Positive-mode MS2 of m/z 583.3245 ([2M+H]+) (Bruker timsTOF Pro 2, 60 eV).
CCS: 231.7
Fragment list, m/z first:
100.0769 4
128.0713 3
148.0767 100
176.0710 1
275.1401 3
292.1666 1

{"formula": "C15H21N3O3", "fragments": "275.1401 C15H19N2O3+; 148.0767 C9H10NO+; 100.0769 C5H10NO+", "smiles": "CC(C)(CNC(=O)C1NCCOc2ccccc21)C(N)=O"}
